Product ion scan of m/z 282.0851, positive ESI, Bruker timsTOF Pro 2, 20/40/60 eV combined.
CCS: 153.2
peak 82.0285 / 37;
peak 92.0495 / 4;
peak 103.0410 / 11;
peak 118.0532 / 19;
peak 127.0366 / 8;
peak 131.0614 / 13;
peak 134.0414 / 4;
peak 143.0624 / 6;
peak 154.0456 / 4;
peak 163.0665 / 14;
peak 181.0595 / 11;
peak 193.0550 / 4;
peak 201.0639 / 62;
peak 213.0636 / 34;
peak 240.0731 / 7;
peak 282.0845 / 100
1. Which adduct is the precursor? [M+H-H2O]+
2. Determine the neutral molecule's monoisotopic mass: 299.0882
3. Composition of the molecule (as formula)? C13H12F3N3O2
4. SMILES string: Cc1cc(C(=O)Nc2ccccc2NCC(F)(F)F)on1
